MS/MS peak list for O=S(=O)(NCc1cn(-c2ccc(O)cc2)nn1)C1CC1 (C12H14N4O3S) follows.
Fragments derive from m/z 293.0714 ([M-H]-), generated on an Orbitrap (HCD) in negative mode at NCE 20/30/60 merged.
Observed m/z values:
61.9701  4 = NOS-
63.9620  3 = O2S-
78.9729  4 = HNO2S-
79.9806  38 = H2NO2S-
118.0294  6
120.0120  100 = C3H6NO2S-
144.0450  14
293.0716  15 = C12H13N4O3S-
